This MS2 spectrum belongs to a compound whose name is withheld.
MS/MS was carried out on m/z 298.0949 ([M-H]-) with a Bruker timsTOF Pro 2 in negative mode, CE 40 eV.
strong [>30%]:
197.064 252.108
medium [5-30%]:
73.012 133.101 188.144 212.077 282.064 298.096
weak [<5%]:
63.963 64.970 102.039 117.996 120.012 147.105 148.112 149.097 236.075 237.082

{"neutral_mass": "299.1014", "precursor_ion": "C14H20NO2S2-", "fragments": "282.064 C13H16NO2S2-, 252.108 C13H18NO2S-, 212.077 C10H14NO2S-, 197.064 C10H13O2S-, 133.101 C10H13-, 117.996 C3H4NO2S-, 73.012 C3H5S-", "formula": "C14H21NO2S2", "rdbe": "5", "groups": "sulfonamide; thioether; benzene ring", "smiles": "CC(C)(C)c1ccc(S(=O)(=O)NCC2CSC2)cc1"}
